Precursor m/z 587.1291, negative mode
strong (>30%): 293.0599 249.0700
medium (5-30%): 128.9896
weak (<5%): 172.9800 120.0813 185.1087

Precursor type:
[2M-H]-
Q: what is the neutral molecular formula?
C13H14N2O4S
Elemental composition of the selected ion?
C26H27N4O8S2-
Structure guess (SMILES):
Cc1cccc(NS(=O)(=O)c2c[nH]c(C(=O)O)c2)c1C
Instrument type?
Bruker timsTOF Pro 2
CE:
20/40/60 eV combined
CCS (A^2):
229.5
